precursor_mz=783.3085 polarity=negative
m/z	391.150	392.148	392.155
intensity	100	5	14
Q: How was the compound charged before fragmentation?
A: [2M-H]-
Q: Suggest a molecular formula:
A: C18H19F3N6O
Q: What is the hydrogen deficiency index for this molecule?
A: 11
Q: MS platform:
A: Bruker timsTOF Pro 2
Q: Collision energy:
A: 20 eV
Q: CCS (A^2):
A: 262.2
